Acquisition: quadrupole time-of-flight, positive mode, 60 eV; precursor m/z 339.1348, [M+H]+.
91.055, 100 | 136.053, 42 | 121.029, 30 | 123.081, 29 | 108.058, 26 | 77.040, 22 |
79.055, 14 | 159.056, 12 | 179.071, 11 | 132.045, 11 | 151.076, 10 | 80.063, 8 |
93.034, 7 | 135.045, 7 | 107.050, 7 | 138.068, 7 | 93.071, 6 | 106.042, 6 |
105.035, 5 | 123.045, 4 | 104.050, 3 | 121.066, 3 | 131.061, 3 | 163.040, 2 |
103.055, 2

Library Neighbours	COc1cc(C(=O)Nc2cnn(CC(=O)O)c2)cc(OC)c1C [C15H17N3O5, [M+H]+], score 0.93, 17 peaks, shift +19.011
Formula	C19H18N2O4
Diagnostic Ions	135.045 = methylenedioxybenzyl or methoxybenzoyl; 77.040 = phenyl
Smiles	O(C)c1cc(C(=O)Nc2ccc(-c3cnco3)cc2)cc(OC)c1C
